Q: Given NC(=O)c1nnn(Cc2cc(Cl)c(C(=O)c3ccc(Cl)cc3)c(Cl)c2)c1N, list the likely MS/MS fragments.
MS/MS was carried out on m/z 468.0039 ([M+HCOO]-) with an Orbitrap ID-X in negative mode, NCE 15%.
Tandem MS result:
110.0353, 23
315.0077, 2
350.9845, 10
358.0137, 3
421.9964, 100
